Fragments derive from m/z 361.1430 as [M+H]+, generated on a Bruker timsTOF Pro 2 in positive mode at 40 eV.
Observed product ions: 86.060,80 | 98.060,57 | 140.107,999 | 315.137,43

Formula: C18H21ClN4O2
Groups: amide, lactam, benzene ring, pyrazole, aryl chloride
Smiles: CC(C)C(C(=O)Nc1ccn(-c2ccccc2Cl)n1)N1CCCC1=O
